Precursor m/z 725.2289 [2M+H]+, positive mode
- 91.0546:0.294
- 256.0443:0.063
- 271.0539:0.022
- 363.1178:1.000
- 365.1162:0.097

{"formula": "C18H19FN2O3S", "precursor_ion": "C36H39F2N4O6S2+", "fragments": "256.0443 C11H11FNO3S+; 91.0546 C7H7+", "diagnostic_ions": "91.0546 = benzyl/tropylium", "smiles": "O=C(NCc1ccccc1)c1ccc(F)c(S(=O)(=O)N2CCCC2)c1", "instrument": "Bruker timsTOF Pro 2", "collision_energy": "stepped 20/40/60 eV", "ccs": "264.9"}
